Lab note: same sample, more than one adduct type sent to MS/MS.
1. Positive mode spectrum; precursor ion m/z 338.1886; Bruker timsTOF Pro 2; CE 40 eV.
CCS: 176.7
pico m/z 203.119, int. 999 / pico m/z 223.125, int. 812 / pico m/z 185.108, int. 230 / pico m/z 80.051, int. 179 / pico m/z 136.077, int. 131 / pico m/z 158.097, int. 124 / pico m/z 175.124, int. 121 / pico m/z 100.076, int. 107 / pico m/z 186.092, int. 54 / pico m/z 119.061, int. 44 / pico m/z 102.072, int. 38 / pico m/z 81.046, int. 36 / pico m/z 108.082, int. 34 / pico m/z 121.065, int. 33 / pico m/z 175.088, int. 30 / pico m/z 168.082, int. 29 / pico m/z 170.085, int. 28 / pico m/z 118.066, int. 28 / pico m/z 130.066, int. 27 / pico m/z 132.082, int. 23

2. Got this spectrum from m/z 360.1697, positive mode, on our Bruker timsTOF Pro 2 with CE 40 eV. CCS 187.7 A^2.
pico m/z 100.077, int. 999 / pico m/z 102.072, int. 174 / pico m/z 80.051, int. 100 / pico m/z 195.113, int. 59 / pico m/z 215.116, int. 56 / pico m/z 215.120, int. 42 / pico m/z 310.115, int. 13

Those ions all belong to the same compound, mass 337.1813 from 338.1886 as [M+H]+, 337.1805 from 360.1697 as [M+Na]+.
Formula	C17H24FN3O3
Fragments	from the [M+H]+ precursor, 223.125 C12H16FN2O+, 203.119 C9H16FN2O2+, 185.108 C9H14FN2O+, 175.124 C8H16FN2O+, 158.097 C8H13FNO+
Smiles	O=C(C1CC(F)CN1Cc1noc2c1CCCC2)N1CCOCC1
